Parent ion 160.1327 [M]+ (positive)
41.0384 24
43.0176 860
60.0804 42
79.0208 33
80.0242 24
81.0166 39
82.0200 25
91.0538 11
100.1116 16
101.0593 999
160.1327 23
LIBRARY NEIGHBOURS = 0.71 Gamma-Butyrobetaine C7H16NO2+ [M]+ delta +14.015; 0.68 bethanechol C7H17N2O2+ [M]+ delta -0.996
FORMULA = C8H18NO2+
NAME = CAS-62-51-1
SMILES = CC(=O)OC(C)C[N+](C)(C)C
INSTRUMENT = Orbitrap ID-X
COLLISION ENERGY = NCE 30%
